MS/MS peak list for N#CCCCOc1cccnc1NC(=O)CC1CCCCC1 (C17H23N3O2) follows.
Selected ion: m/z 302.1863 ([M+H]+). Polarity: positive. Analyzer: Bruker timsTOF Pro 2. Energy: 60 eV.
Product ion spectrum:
FAINT, <5%: 83.0608 [C4H7N2+]
MODERATE, 5-30%: 94.0291 [C5H4NO+],93.0450 [C5H5N2+],82.0528 [C4H6N2+],178.0984 [C9H12N3O+]
INTENSE, >30%: 111.0558 [C5H7N2O+],110.0478 [C5H6N2O+]
